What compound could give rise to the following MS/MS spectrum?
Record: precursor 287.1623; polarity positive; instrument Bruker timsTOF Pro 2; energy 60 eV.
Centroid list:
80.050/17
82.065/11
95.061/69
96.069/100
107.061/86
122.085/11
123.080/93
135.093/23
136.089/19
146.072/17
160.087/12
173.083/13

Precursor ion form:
[M+H]+
Which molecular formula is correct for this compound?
C14H18N6O
Proposed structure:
Cc1cc(C)nc(-n2nccc2NC(=O)NC2CC2C)n1
